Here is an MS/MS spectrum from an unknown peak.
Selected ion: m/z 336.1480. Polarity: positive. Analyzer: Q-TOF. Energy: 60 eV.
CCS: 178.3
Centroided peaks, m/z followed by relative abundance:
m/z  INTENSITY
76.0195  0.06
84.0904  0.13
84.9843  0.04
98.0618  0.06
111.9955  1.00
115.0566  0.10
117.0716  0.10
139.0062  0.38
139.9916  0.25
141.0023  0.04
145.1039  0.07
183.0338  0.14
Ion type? [M+H]+. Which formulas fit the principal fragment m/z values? 139.9916 C6H3ClNO+, 139.0062 C6H4ClN2+, 111.9955 C5H3ClN+. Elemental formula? C17H22ClN3O2. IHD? 8. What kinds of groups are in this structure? amide; pyridine; piperazine; aryl chloride. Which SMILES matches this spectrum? O=C(c1ccc(Cl)cn1)N1CCN(C(=O)C2CCCCC2)CC1.
